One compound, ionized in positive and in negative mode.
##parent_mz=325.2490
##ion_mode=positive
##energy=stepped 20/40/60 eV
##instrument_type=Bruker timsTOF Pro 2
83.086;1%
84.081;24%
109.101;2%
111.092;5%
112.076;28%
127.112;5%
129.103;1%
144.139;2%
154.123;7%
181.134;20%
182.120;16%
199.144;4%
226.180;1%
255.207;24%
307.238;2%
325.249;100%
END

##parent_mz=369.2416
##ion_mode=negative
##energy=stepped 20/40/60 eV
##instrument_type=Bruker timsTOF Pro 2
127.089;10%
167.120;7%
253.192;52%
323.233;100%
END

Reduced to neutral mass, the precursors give 324.2417 from 325.2490 as [M+H]+; 324.2434 from 369.2416 as [M+HCOO]-.
Best-fit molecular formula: C18H32N2O3
MS2 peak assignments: from the [M+H]+ precursor, 255.207 C14H27N2O2+, 181.134 C10H17N2O+, 154.123 C9H16NO+, 112.076 C6H10NO+, 84.081 C5H10N+
SMILES: CCCC(=O)N1CCCC(C(=O)NC(CC)C2CCOCC2)C1
Library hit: 1-butanoyl-N-[1-(oxan-4-yl)propyl]piperidine-3-carboxamide
